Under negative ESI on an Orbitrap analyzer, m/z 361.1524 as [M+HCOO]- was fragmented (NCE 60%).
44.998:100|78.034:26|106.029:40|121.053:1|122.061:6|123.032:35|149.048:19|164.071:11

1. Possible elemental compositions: C11H23F3N4OS (-0.9 ppm), C16H20N4O3 (+2.1 ppm), C15H25ClN2O3 (-3.7 ppm), C12H24F3N2O2P (+4.6 ppm); 17 CHNOPSFCl formulas within 5 ppm
2. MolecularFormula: C16H20N4O3
3. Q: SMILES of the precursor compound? CCc1nn(C)cc1NC(=O)Nc1ccc2c(c1)OC(C)(C)O2
